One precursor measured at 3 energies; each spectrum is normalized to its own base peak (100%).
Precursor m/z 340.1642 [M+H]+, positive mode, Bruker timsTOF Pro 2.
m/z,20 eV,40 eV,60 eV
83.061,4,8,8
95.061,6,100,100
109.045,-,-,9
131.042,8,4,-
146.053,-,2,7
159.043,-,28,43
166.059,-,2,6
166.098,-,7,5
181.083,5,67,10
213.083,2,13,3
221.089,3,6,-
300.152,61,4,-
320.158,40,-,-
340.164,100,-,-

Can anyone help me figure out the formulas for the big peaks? 320.158 C17H20F2N3O+; 300.152 C17H19FN3O+; 159.043 C8H6F3+. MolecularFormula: C17H20F3N3O. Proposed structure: c1cc(CNC(=O)C(CC)Cc2ccc(C(F)(F)F)cc2)n(C)n1.
